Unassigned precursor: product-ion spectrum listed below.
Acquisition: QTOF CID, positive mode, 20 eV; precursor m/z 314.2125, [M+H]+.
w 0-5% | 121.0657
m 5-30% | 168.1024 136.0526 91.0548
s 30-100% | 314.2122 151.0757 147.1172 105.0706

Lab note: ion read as [M+H]+, so M = 314.2125 - 1.0073 = 313.2052 Da.
Neutral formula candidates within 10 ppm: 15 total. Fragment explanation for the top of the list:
C17H28FNO3 -0.3 ppm, 100%
C13H27N7S +1.1 ppm, 58%
C12H29ClFN5O +2.4 ppm, 50%
C20H27NO2 +3.3 ppm, 100%
C17H31NO2S -7.4 ppm, 100%
Coverage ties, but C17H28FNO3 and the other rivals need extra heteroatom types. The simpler C20H27NO2 is right (+3.3 ppm; RDBE 8).
Annotated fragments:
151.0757 C9H11O2+, loss of C11H17N
147.1172 C11H15+, loss of C9H13NO2
136.0526 C8H8O2+, loss of C12H20N
105.0706 C8H9+, loss of C12H19NO2
91.0548 C7H7+, loss of C13H21NO2; benzyl/tropylium
Bond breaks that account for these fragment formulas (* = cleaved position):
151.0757 *Cc1cccc(OC)c1OC
147.1172 *C(c1ccccc1)C(C)(C)C
136.0526 *c1cccc(OC)c1OC
91.0548 *C(*)c1ccccc1
Structure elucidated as COc1cccc(CNC(c2ccccc2)C(C)(C)C)c1OC; its formula is C20H27NO2.
